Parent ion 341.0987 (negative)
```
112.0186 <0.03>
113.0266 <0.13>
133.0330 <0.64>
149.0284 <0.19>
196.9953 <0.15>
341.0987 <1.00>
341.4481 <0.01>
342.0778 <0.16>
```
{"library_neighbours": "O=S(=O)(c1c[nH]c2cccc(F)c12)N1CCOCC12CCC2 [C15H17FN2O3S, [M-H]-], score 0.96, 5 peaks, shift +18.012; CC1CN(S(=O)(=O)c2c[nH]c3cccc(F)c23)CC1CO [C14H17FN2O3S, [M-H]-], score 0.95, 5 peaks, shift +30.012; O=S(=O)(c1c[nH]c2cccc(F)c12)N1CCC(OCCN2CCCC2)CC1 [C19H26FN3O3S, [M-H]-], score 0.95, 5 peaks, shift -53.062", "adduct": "[M-H]-", "formula": "C15H19FN2O4S", "precursor_ion": "C15H18FN2O4S-", "fragments": "196.9953 C8H4FNO2S-; 149.0284 C5H9O3S-; 112.0186 C8H2N-", "groups": "methoxy, sulfonamide, benzene ring, indole, pyrrolidine, aryl fluoride", "smiles": "c1cc(F)c2c(S(=O)(=O)N3CC(OC)CC3COC)c[nH]c2c1", "instrument": "Bruker timsTOF Pro 2", "collision_energy": "20/40/60 eV combined", "ccs": "169.6"}
